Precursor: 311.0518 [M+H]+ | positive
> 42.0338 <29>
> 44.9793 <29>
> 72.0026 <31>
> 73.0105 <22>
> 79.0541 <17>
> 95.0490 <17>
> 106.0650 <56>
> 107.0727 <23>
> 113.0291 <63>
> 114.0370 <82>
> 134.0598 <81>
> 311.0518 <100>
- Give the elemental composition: C13H14N2O3S2
- Assign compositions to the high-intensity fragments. 134.0598 C8H8NO+; 114.0370 C5H8NS+; 113.0291 C5H7NS+; 107.0727 C7H9N+; 106.0650 C7H8N+
- Give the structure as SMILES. Cc1nc(C)c(S(=O)(=O)Nc2ccc3c(c2)COC3)s1
- MS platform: Orbitrap ID-X, MSn scans merged into one pseudo-MS2
- Which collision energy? NCE 20/40/45/60 merged
